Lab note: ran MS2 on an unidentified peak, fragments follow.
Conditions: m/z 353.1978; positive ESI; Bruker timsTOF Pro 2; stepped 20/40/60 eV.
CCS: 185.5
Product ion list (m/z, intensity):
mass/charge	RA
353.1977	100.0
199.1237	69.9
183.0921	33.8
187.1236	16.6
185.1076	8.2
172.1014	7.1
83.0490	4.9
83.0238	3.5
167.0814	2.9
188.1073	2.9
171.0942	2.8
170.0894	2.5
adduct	[M+H]+
formula	C20H24N4O2
smiles	CCc1c(C)nc2ccccc2c1NCC1CCOC1c1nc(C)no1
